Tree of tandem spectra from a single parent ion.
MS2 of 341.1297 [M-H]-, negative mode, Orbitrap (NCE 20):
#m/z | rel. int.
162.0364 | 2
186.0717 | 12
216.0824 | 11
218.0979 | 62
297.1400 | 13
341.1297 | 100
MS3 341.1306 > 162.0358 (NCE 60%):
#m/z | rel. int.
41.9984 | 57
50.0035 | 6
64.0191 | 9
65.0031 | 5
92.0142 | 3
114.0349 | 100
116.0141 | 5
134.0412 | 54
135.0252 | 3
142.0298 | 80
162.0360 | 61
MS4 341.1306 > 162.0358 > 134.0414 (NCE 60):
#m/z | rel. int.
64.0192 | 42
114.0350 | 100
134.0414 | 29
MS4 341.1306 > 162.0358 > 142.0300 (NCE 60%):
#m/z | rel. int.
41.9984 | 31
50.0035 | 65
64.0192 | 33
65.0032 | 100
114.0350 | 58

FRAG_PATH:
C19H18FN2O3- -(C10H13NO2)-> C9H5FNO- -(CO)-> C8H5FN-
C19H18FN2O3- -(C10H13NO2)-> C9H5FNO- -(FH)-> C9H4NO-
{"formula": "C19H19FN2O3", "smiles": "O=C(O)c1cccc(C(=O)N2CCCCC2Cc2ccc(F)cc2)n1"}
